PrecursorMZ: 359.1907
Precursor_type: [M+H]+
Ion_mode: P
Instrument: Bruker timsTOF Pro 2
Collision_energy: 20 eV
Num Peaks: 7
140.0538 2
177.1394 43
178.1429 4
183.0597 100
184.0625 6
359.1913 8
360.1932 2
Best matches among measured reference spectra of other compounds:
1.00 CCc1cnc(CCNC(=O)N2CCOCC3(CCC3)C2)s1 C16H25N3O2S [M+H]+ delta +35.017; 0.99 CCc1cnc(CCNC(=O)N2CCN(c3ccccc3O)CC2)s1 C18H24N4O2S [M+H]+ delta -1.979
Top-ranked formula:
C19H26N4OS
Count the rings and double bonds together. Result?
9
What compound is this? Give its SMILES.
Cc1cnc(C(C)CNC(=O)N2CCN(c3ccccc3C)CC2)s1
